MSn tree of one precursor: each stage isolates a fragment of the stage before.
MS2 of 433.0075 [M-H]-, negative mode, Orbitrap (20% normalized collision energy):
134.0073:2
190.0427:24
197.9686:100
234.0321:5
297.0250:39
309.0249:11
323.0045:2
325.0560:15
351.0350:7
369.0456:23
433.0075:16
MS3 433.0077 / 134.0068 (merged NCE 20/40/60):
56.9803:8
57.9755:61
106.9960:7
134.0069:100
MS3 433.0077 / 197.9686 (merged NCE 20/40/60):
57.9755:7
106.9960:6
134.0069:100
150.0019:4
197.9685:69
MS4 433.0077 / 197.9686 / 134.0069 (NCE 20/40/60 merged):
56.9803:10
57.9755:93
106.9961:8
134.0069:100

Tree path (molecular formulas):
C19H14ClN2O4S2-, minus C12H10ClNO4S gives C7H4NS-
C19H14ClN2O4S2-, minus C12H10ClNO2 gives C7H4NO2S2-, minus O2S gives C7H4NS-
{"formula": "C19H15ClN2O4S2", "smiles": "O=C(O)CCCc1cc2cc(Cl)ccc2n1S(=O)(=O)c1ccc2ncsc2c1", "name": "Lanifibranor"}
